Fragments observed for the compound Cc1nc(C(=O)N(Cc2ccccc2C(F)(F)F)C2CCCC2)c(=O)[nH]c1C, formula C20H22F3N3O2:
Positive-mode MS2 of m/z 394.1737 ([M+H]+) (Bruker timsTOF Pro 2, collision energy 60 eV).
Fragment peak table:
abundant (30-100%) | 109.046, 123.056, 159.043
less abundant (5-30%) | 95.061
low abundance (0-5%) | 82.029, 119.030, 136.057, 137.040, 139.036, 141.067, 150.067, 151.051
Ion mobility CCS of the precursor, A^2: 186.0
